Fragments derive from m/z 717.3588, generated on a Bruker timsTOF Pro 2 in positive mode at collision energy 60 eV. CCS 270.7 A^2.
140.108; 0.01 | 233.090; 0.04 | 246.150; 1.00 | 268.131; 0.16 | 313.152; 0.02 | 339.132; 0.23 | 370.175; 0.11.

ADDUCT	[2M+Na]+
NEUTRAL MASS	347.1845
FORMULA	C18H25N3O4
SMILES	CNC(=O)NC(=O)C(C)N1Cc2ccccc2OC2(CCOCC2)C1
